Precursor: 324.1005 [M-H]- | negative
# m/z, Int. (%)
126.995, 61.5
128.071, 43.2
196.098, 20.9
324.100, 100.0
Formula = C16H20ClNO4
Fragments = 196.098 C10H14NO3-, 128.071 C6H10NO2-, 126.995 C6H4ClO-
Smiles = Clc1ccccc1OCCCC(=O)N1CCCC(C(=O)O)C1
Instrument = Bruker timsTOF Pro 2
Collision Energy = 20 eV
Ccs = 176.2
